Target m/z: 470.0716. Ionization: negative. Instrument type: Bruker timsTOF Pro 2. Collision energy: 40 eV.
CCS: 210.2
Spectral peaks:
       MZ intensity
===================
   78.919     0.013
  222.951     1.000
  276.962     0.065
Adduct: [M-H]-
Formula: C22H22BrN3O4
Smiles: CCOc1cc2c(cc1NC(=O)CCn1cnc3ccc(Br)cc3c1=O)OC(C)C2
